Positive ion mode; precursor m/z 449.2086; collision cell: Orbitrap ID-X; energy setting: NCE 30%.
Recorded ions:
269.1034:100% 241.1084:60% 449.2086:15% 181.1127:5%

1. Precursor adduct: [M+H]+
2. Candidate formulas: C24H25FN6O2 (-2.2 ppm), C26H28F4O2 (-2.7 ppm), C26H29ClN4O (-3.7 ppm); 91 CHNOPSFCl formulas within 5 ppm
3. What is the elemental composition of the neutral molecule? C24H25FN6O2
4. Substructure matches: amide, aniline nitrogen, benzene ring, piperazine, aryl fluoride
5. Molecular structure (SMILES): CC(C)c1nnc2c(=O)n(CC(=O)N3CCN(c4ccc(F)cc4)CC3)c3ccccc3n12
